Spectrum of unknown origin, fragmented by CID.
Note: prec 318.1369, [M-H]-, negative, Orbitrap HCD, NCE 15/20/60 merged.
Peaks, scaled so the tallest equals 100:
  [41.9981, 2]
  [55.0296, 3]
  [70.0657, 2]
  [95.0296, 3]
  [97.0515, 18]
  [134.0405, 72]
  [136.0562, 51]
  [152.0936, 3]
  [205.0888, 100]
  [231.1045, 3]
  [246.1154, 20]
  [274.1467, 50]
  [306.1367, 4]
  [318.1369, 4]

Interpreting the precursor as [M-H]- gives M = 318.1369 + 1.0073, i.e. 319.1442 Da.
Accurate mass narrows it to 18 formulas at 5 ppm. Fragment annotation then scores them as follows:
C15H18FN5O2 -0.9 ppm, 100%
C16H22N3O2P -2.5 ppm, 56%
C14H25NO5S -3.7 ppm, 62%
C12H19F2N5O3 -4.4 ppm, 63%
C10H21N7O3S +4.8 ppm, 83%
No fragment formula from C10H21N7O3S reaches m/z 95.0296, yet C15H18FN5O2 explains it as C6H4F-.
Fragment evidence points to C15H18FN5O2; deviation -0.9 ppm, 9 rings plus double bonds.
Here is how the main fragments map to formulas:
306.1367 C14H17FN5O2-, loss of C
274.1467 C14H17FN5-, loss of carbon dioxide (CO2)
246.1154 C12H13FN5-, loss of C3H4O2
231.1045 C12H12FN4-, loss of C3H5NO2
152.0936 C6H10N5-, loss of C9H7FO2
136.0562 C8H7FN-, loss of C7H10N4O2
134.0405 C8H5FN-, loss of C7H12N4O2
97.0515 C3H5N4-, loss of C12H12FNO2
Compound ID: 2-(4-fluorophenyl)-2-[4-(4-methyl-4H-1,2,4-triazol-3-yl)piperazin-1-yl]acetic acid; molecular formula C15H18FN5O2; SMILES n1ncn(C)c1N1CCN(C(C(=O)O)c2ccc(F)cc2)CC1
